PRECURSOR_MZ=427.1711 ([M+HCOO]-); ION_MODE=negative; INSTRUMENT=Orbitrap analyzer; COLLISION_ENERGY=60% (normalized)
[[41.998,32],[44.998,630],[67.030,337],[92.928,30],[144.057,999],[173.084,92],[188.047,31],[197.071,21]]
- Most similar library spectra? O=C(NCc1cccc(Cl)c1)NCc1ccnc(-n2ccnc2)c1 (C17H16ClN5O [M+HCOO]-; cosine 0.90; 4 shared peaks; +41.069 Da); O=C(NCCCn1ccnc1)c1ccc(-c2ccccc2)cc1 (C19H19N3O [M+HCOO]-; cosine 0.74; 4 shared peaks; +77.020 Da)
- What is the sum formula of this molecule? C17H21F3N6O
- Major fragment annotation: 173.084 C9H9N4-, 144.057 C8H6N3-, 67.030 C3H3N2-
- Unsaturation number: 9
- Substructure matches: tertiary amine, urea, pyridine, pyrrolidine, imidazole, trifluoromethyl
- Inferred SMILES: O=C(NCc1ccnc(-n2ccnc2)c1)NCC1CCN(CC(F)(F)F)C1
